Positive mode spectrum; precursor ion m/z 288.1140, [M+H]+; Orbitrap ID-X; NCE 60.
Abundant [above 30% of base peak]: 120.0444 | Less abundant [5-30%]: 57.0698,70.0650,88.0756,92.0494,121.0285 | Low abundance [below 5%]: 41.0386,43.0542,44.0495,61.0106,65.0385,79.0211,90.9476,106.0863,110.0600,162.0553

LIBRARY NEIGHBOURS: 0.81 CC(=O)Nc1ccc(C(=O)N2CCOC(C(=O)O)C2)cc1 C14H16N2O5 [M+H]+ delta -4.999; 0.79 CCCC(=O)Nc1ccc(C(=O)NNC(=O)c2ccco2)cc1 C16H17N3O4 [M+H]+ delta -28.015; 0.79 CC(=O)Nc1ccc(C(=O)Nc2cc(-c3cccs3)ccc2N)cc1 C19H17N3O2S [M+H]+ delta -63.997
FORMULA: C15H14FN3O2
